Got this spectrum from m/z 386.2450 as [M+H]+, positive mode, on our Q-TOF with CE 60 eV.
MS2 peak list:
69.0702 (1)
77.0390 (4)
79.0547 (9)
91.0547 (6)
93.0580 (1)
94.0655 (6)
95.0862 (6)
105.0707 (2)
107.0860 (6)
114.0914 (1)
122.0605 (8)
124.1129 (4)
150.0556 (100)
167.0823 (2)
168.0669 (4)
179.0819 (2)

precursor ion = C22H32N3O3+
fragments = 150.0556 C8H8NO2+; 124.1129 C8H14N+; 122.0605 C7H8NO+; 107.0860 C8H11+; 95.0862 C7H11+; 94.0655 C6H8N+; 91.0547 C7H7+; 79.0547 C6H7+
formula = C22H31N3O3
rdbe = 9
groups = amide; pyrrolidine
smiles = c1(CC2CC2)nc(C(=O)N2CCC3(CNC(=O)C4CC(C)C4)CCCC23)co1
